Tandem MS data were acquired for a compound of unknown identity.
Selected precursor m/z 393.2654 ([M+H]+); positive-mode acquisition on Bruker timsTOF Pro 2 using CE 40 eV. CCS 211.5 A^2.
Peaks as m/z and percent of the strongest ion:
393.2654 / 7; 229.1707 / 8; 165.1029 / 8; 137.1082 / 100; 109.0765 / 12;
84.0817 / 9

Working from [M+H]+: M = 393.2654 - 1.0073 = 392.2581 Da.
10 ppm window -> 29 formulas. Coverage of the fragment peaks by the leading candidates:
C24H32N4O +1.3 ppm, 94%
C21H33FN4O2 -1.6 ppm, 94%
C14H30F2N10O +2.3 ppm, 94%
Rather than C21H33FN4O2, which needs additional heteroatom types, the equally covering C24H32N4O is selected (+1.3 ppm, RDBE 11).
Breaking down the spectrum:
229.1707 C15H21N2+, loss of C9H12N2O
165.1029 C9H13N2O+, loss of C15H20N2
137.1082 C8H13N2+, loss of C16H20N2O
109.0765 C6H9N2+, loss of C18H24N2O
84.0817 C5H10N+, loss of C19H23N3O; tetrahydropyridinium (piperidine type)
Substructures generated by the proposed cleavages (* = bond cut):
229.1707 *N1CCC(c2c[nH]c3c(CC)cccc23)CC1
165.1029 *C(=O)Cc1c(C)nn(CC)c1C
137.1082 *Cc1c(C)nn(CC)c1C
84.0817 *C1CCN(*)CC1
Taken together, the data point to CCc1cccc2c(C3CCN(C(=O)Cc4c(C)nn(CC)c4C)CC3)c[nH]c12 (C24H32N4O).
